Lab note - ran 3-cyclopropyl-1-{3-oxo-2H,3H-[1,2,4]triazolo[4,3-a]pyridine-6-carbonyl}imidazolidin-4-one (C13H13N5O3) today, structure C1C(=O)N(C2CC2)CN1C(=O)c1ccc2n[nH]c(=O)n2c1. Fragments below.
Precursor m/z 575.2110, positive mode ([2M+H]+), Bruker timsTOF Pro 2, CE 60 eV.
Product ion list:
mass/charge, height, label
134.0352, 0.037, C6H4N3O+
162.0306, 0.242, C7H4N3O2+
164.0463, 0.027, C7H6N3O2+
191.0571, 1.000, C8H7N4O2+
219.0528, 0.073, C9H7N4O3+
288.1103, 0.066, C13H14N5O3+
CCS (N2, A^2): 238.4
